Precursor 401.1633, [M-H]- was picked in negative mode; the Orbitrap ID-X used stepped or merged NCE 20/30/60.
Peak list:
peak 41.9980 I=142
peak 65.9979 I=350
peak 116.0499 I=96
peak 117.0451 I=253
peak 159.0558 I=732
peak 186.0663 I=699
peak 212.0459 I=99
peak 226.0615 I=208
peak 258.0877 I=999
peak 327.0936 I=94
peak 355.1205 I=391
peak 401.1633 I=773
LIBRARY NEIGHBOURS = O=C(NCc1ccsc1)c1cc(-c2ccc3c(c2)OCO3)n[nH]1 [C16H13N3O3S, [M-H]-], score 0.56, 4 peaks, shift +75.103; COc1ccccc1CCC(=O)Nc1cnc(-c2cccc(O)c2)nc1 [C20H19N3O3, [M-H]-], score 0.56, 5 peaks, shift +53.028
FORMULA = C23H22N4O3
PRECURSOR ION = C23H21N4O3-
FRAGMENTS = 258.0877 C13H12N3O3-; 226.0615 C12H8N3O2-; 212.0459 C11H6N3O2-; 186.0663 C10H8N3O-; 116.0499 C8H6N-; 41.9980 CNO-
DIAGNOSTIC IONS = 41.9980 = cyanate
SMILES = CCOC(=O)c1nn(-c2ccccc2)c(=O)cc1NCCc1c[nH]c2ccccc12
